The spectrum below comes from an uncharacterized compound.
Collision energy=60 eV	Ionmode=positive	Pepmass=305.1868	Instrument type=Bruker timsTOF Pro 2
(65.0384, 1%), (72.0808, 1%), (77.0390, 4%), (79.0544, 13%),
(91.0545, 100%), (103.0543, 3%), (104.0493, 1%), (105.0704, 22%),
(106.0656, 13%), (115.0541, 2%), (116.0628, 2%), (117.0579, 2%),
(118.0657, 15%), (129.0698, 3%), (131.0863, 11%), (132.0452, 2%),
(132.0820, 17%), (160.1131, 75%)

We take [M+H-CH3OH]+, so the intact neutral weighs 305.1868 + 31.0189 = 336.2057 Da.
Formula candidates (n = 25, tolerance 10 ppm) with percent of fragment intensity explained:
C18H28N2O4 +2.5 ppm, 91%
C16H25FN6O -4.9 ppm, 91%
C11H25FN8O3 +7.1 ppm, 82%
Equal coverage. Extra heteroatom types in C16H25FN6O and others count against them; C18H28N2O4 stands (+2.5 ppm, RDBE 6).
How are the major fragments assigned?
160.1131 C11H14N+, loss of C6H11NO3
132.0820 C9H10N+, loss of C8H15NO3
118.0657 C8H8N+, loss of C9H17NO3
105.0704 C8H9+, loss of C9H16N2O3
91.0545 C7H7+, loss of C10H18N2O3; benzyl/tropylium
Assign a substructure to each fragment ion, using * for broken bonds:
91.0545 *Cc1cccc(*)c1
Result: 1-[4-(2-hydroxy-2-methylpropyl)piperazin-1-yl]-2-[(3-methoxyphenyl)methoxy]ethan-1-one | C18H28N2O4 | COc1cccc(COCC(=O)N2CCN(CC(C)(C)O)CC2)c1
